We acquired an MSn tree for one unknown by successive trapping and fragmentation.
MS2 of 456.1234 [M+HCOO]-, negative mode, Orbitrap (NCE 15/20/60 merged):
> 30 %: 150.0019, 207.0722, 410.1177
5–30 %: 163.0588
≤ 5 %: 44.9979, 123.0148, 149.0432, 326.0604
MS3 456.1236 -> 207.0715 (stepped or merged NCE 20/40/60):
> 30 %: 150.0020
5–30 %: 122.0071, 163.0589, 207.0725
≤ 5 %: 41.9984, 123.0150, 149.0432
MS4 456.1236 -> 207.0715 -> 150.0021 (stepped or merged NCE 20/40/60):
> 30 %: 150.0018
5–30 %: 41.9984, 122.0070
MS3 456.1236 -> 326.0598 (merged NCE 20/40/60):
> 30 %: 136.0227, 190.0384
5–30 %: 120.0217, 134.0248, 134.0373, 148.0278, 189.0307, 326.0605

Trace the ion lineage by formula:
C22H22N3O6S- -(C11H9N2O5)-> C11H13NOS- -(C4H9)-> C7H4NOS-
C22H22N3O6S- -(C6H10O3)-> C16H12N3O3S-
FORMULA: C21H21N3O4S
SMILES: CCCCC(=O)Nc1ccc(SCc2nnc(-c3ccc4c(c3)OCO4)o2)cc1
NAME: N-[4-({[5-(2H-1,3-BENZODIOXOL-5-YL)-1,3,4-OXADIAZOL-2-YL]METHYL}SULFANYL)PHENYL]PENTANAMIDE
